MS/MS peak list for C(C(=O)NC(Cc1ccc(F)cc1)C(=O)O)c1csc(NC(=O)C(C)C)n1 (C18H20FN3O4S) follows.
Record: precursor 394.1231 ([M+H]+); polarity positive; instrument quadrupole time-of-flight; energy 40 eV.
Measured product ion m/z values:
# Ion m/z	Relative	Ion
113.0174	100	C4H5N2S+
118.0660	4
138.0722	46	C8H9FN+
141.0123	76
155.0644	6
159.0227	25
183.0593	66
184.0692	7
211.0545	18
229.0651	3
278.0767	24	C13H13FN3OS+
324.0820	6	C14H15FN3O3S+
